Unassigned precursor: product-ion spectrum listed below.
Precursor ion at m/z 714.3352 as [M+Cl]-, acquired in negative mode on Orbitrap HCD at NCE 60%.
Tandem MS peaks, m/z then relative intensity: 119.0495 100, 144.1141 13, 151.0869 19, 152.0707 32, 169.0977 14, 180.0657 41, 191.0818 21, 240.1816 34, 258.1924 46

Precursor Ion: C30H49ClN9O9-
Fragments: 258.1924 C11H24N5O2-, 144.1141 C6H14N3O-, 119.0495 C8H7O-
Formula: C30H49N9O9
Class: Amino acids, peptides, and analogues
Groups: carboxylic acid, amide, phenol, primary amine, guanidine, benzene ring
Smiles: CC(C)C(NC(=O)C(CC(=O)O)NC(=O)C(CCCCN)NC(=O)C(N)CCCN=C(N)N)C(=O)NC(Cc1ccc(O)cc1)C(=O)O
Name: Thymopentin
